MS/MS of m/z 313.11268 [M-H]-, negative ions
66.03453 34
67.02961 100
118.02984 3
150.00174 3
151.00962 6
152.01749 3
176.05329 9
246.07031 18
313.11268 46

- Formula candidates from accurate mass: C16H18N4OS (-0.6 ppm), C8H20ClFN8S (-1.5 ppm), C11H21F2N2O4P (-2.4 ppm), C11H22O10 (-4.3 ppm); 22 CHNOPSFCl formulas within 5 ppm
- Assigned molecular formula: C16H18N4OS
- Annotate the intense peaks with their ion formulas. 246.07031 C12H12N3OS-; 176.05329 C10H10NS-; 151.00962 C7H5NOS-; 150.00174 C7H4NOS-; 118.02984 C7H4NO-; 67.02961 C3H3N2-; 66.03453 C4H4N-
- Can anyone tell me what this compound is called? EiM08-39310
- SMILES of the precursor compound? c1nccn1CCNC(=O)CC(c1ccsc1)n1cccc1
- Instrument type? Orbitrap ID-X, MSn scans merged into one pseudo-MS2
- CE: stepped or merged NCE 20/30/40/60
